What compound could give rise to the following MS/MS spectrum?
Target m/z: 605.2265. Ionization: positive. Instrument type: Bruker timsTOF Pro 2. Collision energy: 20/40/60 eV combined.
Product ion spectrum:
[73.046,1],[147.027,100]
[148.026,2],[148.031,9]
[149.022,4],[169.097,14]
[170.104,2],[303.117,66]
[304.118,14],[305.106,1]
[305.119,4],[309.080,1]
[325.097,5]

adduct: [2M+H]+
neutral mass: 302.1089
precursor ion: C32H37N4O4S2+
fragments: 169.097 C8H13N2O2+; 147.027 C9H7S+
formula: C16H18N2O2S
rdbe: 9
groups: amide, lactam, benzene ring, thiophene
smiles: CN1CC(C(=O)N(C)Cc2csc3ccccc23)CC1=O
name: N-[(1-benzothiophen-3-yl)methyl]-N,1-dimethyl-5-oxopyrrolidine-3-carboxamide
